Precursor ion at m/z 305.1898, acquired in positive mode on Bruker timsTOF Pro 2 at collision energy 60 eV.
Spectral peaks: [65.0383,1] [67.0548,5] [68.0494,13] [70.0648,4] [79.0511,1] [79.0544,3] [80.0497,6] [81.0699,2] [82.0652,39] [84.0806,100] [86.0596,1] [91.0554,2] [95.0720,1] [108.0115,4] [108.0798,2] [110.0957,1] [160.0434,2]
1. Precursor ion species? [M+H]+
2. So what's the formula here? C14H28N2O3S
3. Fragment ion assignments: 108.0115 C2H6NO2S+, 84.0806 C5H10N+, 82.0652 C5H8N+, 80.0497 C5H6N+, 70.0648 C4H8N+, 68.0494 C4H6N+, 67.0548 C5H7+
4. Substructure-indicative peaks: 70.0648 = pyrrolinium (proline/pyrrolidine immonium)
5. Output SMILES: CC1(C)CC(NCC2CCN(S(C)(=O)=O)C2)C(C)(C)O1
